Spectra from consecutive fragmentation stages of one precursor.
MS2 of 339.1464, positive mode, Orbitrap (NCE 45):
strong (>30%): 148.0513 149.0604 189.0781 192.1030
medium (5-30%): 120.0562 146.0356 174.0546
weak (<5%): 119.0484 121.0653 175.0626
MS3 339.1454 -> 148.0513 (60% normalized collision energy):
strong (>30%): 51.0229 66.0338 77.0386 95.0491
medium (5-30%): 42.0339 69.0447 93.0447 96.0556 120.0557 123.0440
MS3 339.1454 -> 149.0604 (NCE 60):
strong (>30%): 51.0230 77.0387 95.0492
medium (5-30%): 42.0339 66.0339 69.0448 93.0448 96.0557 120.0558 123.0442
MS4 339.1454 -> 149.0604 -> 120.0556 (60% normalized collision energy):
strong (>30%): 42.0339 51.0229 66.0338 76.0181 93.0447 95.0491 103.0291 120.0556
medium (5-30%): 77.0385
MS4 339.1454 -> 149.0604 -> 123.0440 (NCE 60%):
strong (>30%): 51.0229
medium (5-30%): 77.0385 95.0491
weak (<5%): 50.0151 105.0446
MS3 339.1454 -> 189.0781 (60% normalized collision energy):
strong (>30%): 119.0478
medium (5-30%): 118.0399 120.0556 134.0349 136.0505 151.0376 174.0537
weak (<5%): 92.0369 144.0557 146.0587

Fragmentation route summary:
C18H19N4O3+ -(C11H13NO2)-> C7H6N3O+
C18H19N4O3+ -(C9H10N4O)-> C9H9O2+ -(C2H2)-> C7H7O2+
C18H19N4O3+ -(C9H10O2)-> C9H9N4O+
ADDUCT	[M+H]+
FORMULA	C18H18N4O3
SMILES	CCN(Cc1ccc2c(c1)OCCO2)C(=O)c1cnc2nc[nH]c2c1
